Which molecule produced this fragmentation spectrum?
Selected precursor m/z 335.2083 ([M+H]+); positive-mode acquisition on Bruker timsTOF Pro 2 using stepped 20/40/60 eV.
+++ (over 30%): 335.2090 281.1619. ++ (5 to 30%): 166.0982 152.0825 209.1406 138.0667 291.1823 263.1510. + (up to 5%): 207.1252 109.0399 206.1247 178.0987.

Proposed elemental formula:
C17H26N4O3
Any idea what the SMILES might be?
COc1ccnc(N2CCCN(C(=O)C(C)OCC3CC3)CC2)n1
